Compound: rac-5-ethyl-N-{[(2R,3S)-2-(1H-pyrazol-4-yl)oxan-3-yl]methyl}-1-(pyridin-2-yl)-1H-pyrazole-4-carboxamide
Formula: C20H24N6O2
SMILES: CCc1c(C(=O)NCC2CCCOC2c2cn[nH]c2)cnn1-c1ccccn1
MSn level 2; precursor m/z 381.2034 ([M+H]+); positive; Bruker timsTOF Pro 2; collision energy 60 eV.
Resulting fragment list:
n,mz,norm. int.
1,78.0339,57
2,81.0447,27
3,131.0611,24
4,133.0762,21
5,145.0766,68
6,155.0610,28
7,172.0876,51
8,200.0824,100
